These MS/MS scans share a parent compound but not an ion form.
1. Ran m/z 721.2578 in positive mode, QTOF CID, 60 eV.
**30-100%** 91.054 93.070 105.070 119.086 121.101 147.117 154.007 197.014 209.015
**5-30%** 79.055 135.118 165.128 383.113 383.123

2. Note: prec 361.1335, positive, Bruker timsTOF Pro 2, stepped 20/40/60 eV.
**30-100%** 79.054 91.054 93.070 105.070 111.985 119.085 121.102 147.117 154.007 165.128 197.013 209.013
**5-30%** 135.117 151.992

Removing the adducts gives 360.1253 from 721.2578 as [2M+H]+; 360.1262 from 361.1335 as [M+H]+.
1. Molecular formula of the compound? C17H20N4O3S
2. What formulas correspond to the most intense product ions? from the [M+H]+ precursor, 197.013 C6H5N4O2S+; 154.007 C5H4N3OS+; 147.117 C11H15+; 121.102 C9H13+; 93.070 C7H9+
3. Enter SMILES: O=C(c1nnc(-c2cscn2)o1)N1CC2(CCC2)C1C1CCOCC1
